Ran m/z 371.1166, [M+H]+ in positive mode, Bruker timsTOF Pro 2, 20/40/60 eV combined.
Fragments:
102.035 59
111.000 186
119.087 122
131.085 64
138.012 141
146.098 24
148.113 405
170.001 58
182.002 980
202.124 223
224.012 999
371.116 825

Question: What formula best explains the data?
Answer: C20H19ClN2O3
Question: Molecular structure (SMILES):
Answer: Cc1cccc2c1CCN(C(=O)CCn1c(=O)oc3cc(Cl)ccc31)C2
